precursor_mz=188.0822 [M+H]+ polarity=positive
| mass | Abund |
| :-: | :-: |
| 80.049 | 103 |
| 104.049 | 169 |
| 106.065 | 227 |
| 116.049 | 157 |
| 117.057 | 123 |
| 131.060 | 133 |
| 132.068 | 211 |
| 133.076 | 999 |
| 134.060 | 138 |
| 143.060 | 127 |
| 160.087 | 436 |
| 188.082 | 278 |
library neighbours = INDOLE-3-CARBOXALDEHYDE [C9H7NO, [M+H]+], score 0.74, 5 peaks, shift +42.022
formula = C10H9N3O
class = Organoheterocyclic compounds > Pyridines and derivatives > Bipyridines and oligopyridines
groups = pyridine
smiles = Nc1cc(-c2ccncc2)c[nH]c1=O
name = amrinone
instrument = Orbitrap ID-X
collision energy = merged NCE 20/60
